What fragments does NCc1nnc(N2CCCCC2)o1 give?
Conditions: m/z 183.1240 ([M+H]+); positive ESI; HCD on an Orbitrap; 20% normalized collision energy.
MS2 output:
abundant: [154.097 [C7H12N3O+],183.124 [C8H15N4O+]]
less abundant: [166.097 [C8H12N3O+],112.075]
